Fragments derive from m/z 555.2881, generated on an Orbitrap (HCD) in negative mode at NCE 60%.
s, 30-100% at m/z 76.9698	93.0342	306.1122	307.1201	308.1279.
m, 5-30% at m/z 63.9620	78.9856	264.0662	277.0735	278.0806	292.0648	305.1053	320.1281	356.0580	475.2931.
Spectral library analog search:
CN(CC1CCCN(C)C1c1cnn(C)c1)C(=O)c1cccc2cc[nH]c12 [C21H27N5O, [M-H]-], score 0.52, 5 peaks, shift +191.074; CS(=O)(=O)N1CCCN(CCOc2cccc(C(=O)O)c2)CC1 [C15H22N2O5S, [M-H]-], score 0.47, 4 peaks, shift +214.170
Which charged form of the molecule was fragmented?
[M-H]-
Q: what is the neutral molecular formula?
C31H44N2O5S
What's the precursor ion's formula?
C31H43N2O5S-
Top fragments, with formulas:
308.1279 C19H18NO3-, 307.1201 C19H17NO3-, 306.1122 C19H16NO3-, 93.0342 C6H5O-, 76.9698 CHO2S-
What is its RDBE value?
11
Report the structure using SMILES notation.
CCCCc1oc2ccc(NS(C)(=O)=O)cc2c1C(=O)c1ccc(OCCCN(CCCC)CCCC)cc1
Can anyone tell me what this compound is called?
Dronedarone
